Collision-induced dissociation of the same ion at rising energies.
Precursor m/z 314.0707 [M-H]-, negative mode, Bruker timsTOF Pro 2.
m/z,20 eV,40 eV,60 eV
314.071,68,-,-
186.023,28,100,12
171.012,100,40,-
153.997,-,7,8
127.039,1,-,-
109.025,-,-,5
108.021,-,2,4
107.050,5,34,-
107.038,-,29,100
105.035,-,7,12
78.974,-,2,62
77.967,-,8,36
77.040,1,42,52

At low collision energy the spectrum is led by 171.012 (C7H7O3S-); at high energy, 107.038 (C6H5NO-) takes over.
FRAGMENTS: 186.023 C7H8NO3S-, 171.012 C7H7O3S-, 107.050 C7H7O-, 107.038 C6H5NO-, 105.035 C7H5O-, 78.974 HNO2S-, 77.967 NO2S-, 77.040 C6H5-
FORMULA: C13H17NO6S
NAME: 4-(2-methoxybenzenesulfonamido)oxane-4-carboxylic acid
SMILES: COc1ccccc1S(=O)(=O)NC1(C(=O)O)CCOCC1
